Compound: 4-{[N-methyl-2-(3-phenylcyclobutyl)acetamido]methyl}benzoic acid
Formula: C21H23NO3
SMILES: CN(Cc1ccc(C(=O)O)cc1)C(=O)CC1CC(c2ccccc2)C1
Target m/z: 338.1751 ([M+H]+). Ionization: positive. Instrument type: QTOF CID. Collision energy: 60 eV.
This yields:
135.0447:24
107.0496:100
105.0704:9
103.0547:3
91.0547:10
79.0547:7
77.0390:24
CCS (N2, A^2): 187.3
